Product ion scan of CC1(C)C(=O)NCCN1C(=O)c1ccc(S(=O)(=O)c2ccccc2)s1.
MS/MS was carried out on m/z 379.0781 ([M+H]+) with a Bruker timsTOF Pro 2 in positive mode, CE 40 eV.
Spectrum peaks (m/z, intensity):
| m/z | rel. int. |
|---|---|
| 97.0117 | 4 |
| 125.0065 | 29 |
| 250.9842 | 93 |
| 294.0265 | 100 |
Collision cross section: 190.9
